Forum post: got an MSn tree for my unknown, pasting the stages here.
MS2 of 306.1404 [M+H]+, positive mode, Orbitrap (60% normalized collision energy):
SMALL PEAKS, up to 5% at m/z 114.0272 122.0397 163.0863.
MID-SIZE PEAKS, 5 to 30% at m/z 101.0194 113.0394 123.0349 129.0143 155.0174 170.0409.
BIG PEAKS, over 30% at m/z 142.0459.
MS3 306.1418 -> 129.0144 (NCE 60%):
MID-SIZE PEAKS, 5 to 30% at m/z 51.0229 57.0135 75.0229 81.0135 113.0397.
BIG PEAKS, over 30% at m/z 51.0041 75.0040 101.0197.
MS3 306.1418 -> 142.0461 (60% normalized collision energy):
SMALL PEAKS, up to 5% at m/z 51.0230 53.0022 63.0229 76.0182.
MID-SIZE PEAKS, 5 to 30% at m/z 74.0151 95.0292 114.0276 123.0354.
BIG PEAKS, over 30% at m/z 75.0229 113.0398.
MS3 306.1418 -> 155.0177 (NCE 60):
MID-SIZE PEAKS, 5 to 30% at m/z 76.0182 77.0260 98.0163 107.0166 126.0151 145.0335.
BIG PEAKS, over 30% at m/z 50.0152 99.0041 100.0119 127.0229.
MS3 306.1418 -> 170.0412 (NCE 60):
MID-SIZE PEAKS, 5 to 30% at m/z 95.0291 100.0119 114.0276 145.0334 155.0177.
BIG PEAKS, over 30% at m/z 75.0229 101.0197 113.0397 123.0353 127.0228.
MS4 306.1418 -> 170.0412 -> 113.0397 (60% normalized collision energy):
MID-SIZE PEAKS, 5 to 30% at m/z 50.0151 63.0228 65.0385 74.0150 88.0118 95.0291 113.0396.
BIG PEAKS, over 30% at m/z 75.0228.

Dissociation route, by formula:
C16H18F2N3O+ -(C9H12N2O)-> C7H6F2N+
C16H18F2N3O+ -(C9H15N2)-> C7H3F2NO+
C16H18F2N3O+ -(C8H12N2)-> C8H6F2NO+ -(C2FN)-> C6H6FO+
FORMULA: C16H17F2N3O
SMILES: CN(C(=O)c1c2c(nn1C)CCCC2)c1cc(F)ccc1F
